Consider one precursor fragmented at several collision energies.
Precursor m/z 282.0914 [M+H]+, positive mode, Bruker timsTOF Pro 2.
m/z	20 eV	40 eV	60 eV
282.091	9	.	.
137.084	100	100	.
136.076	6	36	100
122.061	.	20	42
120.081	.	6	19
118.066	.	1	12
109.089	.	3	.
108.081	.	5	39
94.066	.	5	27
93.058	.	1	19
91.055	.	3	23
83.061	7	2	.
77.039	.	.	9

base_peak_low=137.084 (C8H11NO+); base_peak_high=136.076 (C8H10NO+)
Q: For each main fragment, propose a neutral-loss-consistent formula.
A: 137.084 C8H11NO+; 136.076 C8H10NO+; 122.061 C7H8NO+; 120.081 C8H10N+; 118.066 C8H8N+; 108.081 C7H10N+; 94.066 C6H8N+; 93.058 C6H7N+
Q: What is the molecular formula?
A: C12H15N3O3S
Q: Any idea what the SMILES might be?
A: Cc1ccc(NS(=O)(=O)c2cn(C)cn2)c(C)c1O
